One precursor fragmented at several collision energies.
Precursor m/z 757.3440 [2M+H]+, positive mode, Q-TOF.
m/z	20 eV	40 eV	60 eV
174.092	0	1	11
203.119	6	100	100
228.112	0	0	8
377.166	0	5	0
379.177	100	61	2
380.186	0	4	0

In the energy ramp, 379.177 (C21H23N4O3+) starts as the base peak and 203.119 (C12H15N2O+) ends as it.
Which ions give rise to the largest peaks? 379.177 C21H23N4O3+; 203.119 C12H15N2O+; 174.092 C11H12NO+. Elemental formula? C21H22N4O3. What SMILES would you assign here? COc1ccc(-c2nc(CN3CCc4c(cccc4NC(C)=O)C3)no2)cc1.
